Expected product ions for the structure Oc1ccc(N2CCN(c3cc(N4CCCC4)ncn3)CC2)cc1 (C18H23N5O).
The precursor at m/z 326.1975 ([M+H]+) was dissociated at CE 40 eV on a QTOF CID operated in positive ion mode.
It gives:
326.198: 100 (C18H24N5O+) / 191.130: 70 (C10H15N4+) / 177.114: 11 (C9H13N4+) / 150.103: 10 (C8H12N3+) / 217.145: 10 (C12H17N4+) / 189.114: 9 (C10H13N4+) / 324.183: 7 / 163.109: 6 / 193.146: 6 (C10H17N4+) / 149.083: 5 (C7H9N4+) /
284.151: 5 (C15H18N5O+) / 136.077: 4 (C8H10NO+) / 164.118: 4 / 134.061: 4 (C8H8NO+)
Collision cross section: 187.8
